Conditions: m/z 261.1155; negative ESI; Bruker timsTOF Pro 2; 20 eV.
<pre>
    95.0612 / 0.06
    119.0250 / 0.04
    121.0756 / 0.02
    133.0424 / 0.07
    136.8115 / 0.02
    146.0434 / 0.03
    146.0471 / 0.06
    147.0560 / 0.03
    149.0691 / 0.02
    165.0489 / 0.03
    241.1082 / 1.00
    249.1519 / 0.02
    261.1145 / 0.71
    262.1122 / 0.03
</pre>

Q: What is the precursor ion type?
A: [M-H]-
Q: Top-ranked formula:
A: C13H15FN4O
Q: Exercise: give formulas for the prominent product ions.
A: 241.1082 C13H13N4O-; 146.0471 C8H6N2O-; 119.0250 C6H3N2O-; 95.0612 C5H7N2-
Q: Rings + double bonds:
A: 8
Q: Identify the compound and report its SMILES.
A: Cc1cc(C)n(C(C)C(=O)Nc2ccncc2F)n1
